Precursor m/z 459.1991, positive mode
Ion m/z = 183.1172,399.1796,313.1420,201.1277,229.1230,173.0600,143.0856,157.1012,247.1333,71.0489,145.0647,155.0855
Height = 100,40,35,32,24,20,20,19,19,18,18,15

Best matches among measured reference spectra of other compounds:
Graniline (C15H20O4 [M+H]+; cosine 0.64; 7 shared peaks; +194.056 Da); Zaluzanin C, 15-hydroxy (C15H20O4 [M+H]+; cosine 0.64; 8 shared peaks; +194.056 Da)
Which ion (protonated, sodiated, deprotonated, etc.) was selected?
[M+Na]+
Formulas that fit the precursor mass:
C23H32O8 (+0.4 ppm), C12H28F4N10OS (-1.3 ppm), C22H36ClF2O2P (-2.5 ppm), C18H34Cl2N6O2 (-4.9 ppm); 72 CHNOPSFCl formulas within 5 ppm
Best-fit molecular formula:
C23H32O8
Assign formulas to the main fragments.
399.1796 C23H27O6+; 313.1420 C17H22NaO4+; 247.1333 C15H19O3+; 229.1230 C15H17O2+; 173.0600 C11H9O2+; 71.0489 C4H7O+
Pathway/superclass/class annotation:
Terpenoids / Sesquiterpenoids
Predicted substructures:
ester, lactone
Elucidated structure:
C=C1C(=O)OC2CC(COC(=O)C(C)C)=C(C(C)CCCOC(C)=O)C(OC(C)=O)C12
Which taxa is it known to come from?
Eriophyllum lanatum
Instrument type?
Orbitrap ID-X
Collision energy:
NCE 45%
